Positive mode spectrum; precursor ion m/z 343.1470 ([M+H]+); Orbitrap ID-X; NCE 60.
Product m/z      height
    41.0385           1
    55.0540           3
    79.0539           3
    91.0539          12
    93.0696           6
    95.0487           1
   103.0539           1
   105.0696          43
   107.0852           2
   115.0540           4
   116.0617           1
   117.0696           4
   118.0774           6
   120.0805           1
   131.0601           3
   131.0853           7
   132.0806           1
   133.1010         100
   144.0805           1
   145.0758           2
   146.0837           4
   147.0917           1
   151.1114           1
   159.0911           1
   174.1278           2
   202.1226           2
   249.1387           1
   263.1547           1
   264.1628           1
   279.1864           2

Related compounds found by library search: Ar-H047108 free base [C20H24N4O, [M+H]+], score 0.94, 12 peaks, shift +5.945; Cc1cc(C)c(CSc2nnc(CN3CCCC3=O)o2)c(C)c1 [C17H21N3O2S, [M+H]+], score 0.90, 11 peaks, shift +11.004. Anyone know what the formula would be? C19H22N2O2S. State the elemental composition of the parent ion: C19H23N2O2S+. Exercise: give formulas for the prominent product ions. 133.1010 C10H13+, 131.0853 C10H11+, 118.0774 C9H10+. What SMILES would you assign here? Cc1cc2ncn(S(=O)(=O)c3c(C)c(C)cc(C)c3C)c2cc1C.
